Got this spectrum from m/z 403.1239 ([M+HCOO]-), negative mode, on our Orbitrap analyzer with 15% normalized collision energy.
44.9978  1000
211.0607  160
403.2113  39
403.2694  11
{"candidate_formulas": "C7H19ClF4N8O2 (+0.4 ppm), C22H24Cl2 (+0.5 ppm), C16H22O9 (-1.9 ppm), C19H25Cl2FO (-2.7 ppm); 45 CHNOPSFCl formulas within 5 ppm", "formula": "C16H22O9", "name": "3,5-Dimethoxy-4-[(alpha-L-rhamnopyranosyl)oxy]benzoic acid methyl ester", "smiles": "COC(=O)c1cc(OC)c(OC2OC(C)C(O)C(O)C2O)c(OC)c1", "reported_from": "Fagraea gracilipes"}
